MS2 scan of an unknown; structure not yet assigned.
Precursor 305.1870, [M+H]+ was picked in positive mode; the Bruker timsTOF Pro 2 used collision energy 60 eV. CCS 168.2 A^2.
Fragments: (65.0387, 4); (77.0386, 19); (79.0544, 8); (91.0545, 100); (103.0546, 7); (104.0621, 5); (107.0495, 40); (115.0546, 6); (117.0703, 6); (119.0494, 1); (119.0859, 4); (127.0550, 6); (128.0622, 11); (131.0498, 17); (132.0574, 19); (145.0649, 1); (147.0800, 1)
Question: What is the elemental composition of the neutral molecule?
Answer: C17H24N2O3
Question: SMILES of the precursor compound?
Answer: c1(OC2CC2)ccccc1CN1CCCC(O)(CC(N)=O)C1
Question: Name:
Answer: 2-{1-[(2-cyclopropoxyphenyl)methyl]-3-hydroxypiperidin-3-yl}acetamide
